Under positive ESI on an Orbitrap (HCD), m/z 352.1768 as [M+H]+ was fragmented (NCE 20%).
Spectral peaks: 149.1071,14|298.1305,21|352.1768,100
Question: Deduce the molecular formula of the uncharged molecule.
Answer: C19H21N5O2
Question: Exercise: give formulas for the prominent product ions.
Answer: 298.1305 C15H16N5O2+; 149.1071 C9H13N2+
Question: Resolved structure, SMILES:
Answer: Cc1ccc(-c2[nH]nc(NC(=O)c3ccc(NCC4CC4)nc3)c2C)o1
